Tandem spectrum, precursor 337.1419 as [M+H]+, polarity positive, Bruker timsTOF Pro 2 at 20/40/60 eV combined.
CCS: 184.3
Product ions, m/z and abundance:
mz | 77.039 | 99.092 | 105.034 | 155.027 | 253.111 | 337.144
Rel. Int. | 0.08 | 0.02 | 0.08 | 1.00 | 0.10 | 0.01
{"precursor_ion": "C16H22ClN4O2+", "diagnostic_ions": "77.039 = phenyl", "formula": "C16H21ClN4O2", "groups": "methoxy, tertiary amine, benzene ring, piperazine, aryl chloride", "name": "4-[(3-chloro-4-methoxyphenyl)methyl]-1-methyl-2-(3-methyl-1,2,4-oxadiazol-5-yl)piperazine", "smiles": "c1(CN2CCN(C)C(c3nc(C)no3)C2)ccc(OC)c(Cl)c1"}
